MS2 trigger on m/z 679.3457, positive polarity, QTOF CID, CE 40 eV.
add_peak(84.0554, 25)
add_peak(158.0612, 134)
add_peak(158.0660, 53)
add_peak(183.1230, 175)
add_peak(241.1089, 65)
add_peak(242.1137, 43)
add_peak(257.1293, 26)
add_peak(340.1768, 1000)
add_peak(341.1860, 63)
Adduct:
[2M+H]+
Based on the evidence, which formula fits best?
C18H21N5O2
Main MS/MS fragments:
340.1768 C18H22N5O2+; 183.1230 C8H15N4O+; 158.0612 C10H8NO+
Tentative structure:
COC1CC(c2nncn2C)N(C(=O)c2cc3ccc(C)cc3[nH]2)C1
